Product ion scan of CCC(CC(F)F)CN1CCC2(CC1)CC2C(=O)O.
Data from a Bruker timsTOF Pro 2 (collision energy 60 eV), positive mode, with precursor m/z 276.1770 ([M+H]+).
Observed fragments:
strong (>30%): 73.0445 [C4H6F+] 77.0389 [C6H5+] 79.0542 [C6H7+] 81.0702 [C6H9+] 82.0651 [C5H8N+]
medium (5-30%): 80.0494 [C5H6N+] 91.0544 [C7H7+] 94.0648 [C6H8N+]
